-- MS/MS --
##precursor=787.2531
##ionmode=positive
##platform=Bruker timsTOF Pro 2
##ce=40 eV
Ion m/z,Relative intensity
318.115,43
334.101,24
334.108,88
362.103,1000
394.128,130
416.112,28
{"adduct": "[2M+H]+", "neutral_mass": "393.1212", "formula": "C22H19NO6", "smiles": "COC(=O)c1ccc2ccccc2c1OCC(=O)Nc1ccc2c(c1)OCCO2"}
